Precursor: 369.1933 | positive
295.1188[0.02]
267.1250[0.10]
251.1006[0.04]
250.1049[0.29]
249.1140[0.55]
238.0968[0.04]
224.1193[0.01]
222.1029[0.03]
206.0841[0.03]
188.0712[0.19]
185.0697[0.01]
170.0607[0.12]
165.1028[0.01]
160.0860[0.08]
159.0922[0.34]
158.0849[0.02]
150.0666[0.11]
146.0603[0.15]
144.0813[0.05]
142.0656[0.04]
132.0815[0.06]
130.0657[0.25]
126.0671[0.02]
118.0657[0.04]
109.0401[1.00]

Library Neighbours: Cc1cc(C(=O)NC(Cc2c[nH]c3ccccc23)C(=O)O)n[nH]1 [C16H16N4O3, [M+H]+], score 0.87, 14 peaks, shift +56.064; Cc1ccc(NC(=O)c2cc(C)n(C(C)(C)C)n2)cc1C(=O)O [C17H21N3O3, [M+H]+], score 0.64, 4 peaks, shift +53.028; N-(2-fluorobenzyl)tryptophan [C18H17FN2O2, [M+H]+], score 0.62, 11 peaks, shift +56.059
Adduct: [M+H]+
Formula: C20H24N4O3
Diagnostic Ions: 159.0922 = tryptophan immonium; 130.0657 = indolylmethyl (quinolinium)
Smiles: Cc1cc(C(=O)NC(Cc2c[nH]c3ccccc23)C(=O)O)nn1C(C)(C)C
Instrument: Bruker timsTOF Pro 2
Collision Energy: 40 eV
Ccs: 188.1
